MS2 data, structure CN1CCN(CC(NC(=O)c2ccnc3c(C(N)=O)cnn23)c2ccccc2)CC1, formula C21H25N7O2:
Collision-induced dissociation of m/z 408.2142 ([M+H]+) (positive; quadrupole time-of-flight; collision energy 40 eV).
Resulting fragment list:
{"data": [[70.065,0.067,"C4H8N+"],[98.084,0.096,"C5H10N2+"],[103.054,0.182,"C8H7+"],[105.070,0.163,"C8H9+"],[113.108,0.339,"C6H13N2+"],[121.065,0.063],[146.036,0.061,"C7H4N3O+"],[160.113,0.264,"C11H14N+"],[171.031,0.141,"C8H3N4O+"],[203.155,0.273,"C13H19N2+"],[236.082,0.064,"C14H10N3O+"],[263.093,0.196,"C15H11N4O+"],[273.078,1.000,"C16H9N4O+"],[290.104,0.211,"C16H12N5O+"],[291.089,0.573,"C16H11N4O2+"],[308.115,0.299,"C16H14N5O2+"]]}
CCS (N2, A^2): 204.2
